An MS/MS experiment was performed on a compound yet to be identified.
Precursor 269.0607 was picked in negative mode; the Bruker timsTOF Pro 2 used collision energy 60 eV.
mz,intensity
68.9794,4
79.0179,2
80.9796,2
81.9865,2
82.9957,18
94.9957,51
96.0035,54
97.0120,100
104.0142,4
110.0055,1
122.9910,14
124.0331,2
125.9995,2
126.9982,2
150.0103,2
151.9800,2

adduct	[M-H]-
formula	C11H14N2O4S
smiles	CCCN(CC(=O)O)C(=O)c1ccc(C(N)=O)s1
name	2-[1-(5-carbamoylthiophen-2-yl)-N-propylformamido]acetic acid
